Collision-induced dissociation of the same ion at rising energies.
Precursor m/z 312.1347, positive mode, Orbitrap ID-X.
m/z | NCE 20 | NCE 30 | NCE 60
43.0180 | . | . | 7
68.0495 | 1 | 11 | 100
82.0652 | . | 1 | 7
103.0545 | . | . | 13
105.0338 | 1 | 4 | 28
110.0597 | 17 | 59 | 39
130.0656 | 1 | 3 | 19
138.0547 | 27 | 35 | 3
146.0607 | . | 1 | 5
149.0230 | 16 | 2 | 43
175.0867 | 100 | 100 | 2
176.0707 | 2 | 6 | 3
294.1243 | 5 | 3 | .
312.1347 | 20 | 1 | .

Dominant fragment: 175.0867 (C10H11N2O+) at low energy, 68.0495 (C4H6N+) at high energy.
1. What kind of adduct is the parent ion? [M+H]+
2. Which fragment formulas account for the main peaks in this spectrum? 175.0867 C10H11N2O+, 138.0547 C7H8NO2+, 130.0656 C9H8N+, 110.0597 C6H8NO+, 68.0495 C4H6N+
3. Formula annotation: C17H17N3O3
4. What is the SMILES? Cc1noc(C)c1CC(=O)NCc1cc(-c2ccccc2)on1
